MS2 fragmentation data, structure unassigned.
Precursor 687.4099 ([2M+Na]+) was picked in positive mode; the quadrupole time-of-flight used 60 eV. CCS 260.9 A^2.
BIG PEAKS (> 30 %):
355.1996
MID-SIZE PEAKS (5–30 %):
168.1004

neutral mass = 332.2100
precursor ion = C38H56N4NaO6+
fragments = 355.1996 C19H28N2NaO3+; 168.1004 C7H15NNaO2+
formula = C19H28N2O3
rdbe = 7
groups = alcohol; urea; benzene ring; morpholine
smiles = CC(O)CC1COCCN1C(=O)NCC1(Cc2ccccc2)CC1
